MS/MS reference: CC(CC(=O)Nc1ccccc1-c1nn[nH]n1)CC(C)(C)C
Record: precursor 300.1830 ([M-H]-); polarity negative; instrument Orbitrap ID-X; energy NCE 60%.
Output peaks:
- low (below 5%): 120.044 [C7H6NO-],139.112
- mid (5-30%): 41.998 [CNO-],42.009,102.034 [C7H4N-],117.045,131.036,145.052,156.138
- high (above 30% of base peak): 103.042 [C7H5N-],104.050 [C7H6N-]
